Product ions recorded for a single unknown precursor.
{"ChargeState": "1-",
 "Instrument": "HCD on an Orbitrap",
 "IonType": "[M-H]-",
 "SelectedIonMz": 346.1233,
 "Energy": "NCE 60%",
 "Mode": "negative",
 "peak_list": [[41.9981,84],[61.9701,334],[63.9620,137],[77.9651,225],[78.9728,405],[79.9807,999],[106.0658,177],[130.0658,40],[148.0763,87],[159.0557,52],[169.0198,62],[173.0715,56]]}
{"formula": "C17H21N3O3S", "smiles": "c1(C(=O)N2CCCC2c2cccn2C)cccc(S(N)(=O)=O)c1C"}
